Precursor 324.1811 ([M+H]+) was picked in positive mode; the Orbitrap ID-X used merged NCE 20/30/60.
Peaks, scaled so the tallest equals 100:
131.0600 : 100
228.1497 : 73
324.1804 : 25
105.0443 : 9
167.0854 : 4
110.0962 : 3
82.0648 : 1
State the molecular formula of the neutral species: C18H21N5O. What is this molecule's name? 2-{[1-({imidazo[1,2-a]pyridin-2-yl}methyl)piperidin-4-yl]methoxy}pyrazine. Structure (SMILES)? c1ccn2cc(CN3CCC(COc4cnccn4)CC3)nc2c1.
